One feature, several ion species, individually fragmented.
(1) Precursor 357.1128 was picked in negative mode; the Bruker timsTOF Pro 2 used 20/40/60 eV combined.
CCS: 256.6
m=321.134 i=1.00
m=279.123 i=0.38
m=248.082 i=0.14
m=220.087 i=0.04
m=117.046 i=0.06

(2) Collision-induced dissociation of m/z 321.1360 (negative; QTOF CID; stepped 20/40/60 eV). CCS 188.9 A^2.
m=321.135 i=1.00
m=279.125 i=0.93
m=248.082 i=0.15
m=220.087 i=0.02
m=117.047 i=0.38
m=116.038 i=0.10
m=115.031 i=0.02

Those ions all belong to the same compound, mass 322.1434 from 357.1128 as [M+Cl]-; 322.1433 from 321.1360 as [M-H]-.
1. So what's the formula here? C18H18N4O2
2. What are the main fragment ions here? from the [M+Cl]- precursor, 321.134 C18H17N4O2-; 279.123 C16H15N4O-; 248.082 C15H10N3O-; 220.087 C14H10N3-; 117.046 C7H5N2-
3. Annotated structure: CC(=O)N(C)Cc1ccccc1NC(=O)c1ccc2[nH]cnc2c1
